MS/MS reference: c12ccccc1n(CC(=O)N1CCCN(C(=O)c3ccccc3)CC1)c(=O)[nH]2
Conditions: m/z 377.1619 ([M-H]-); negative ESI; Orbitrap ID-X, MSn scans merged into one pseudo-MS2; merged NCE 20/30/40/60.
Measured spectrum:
strong (>30%): 117.046 145.041
medium (5-30%): 41.998 173.035 377.162
weak (<5%): 41.014
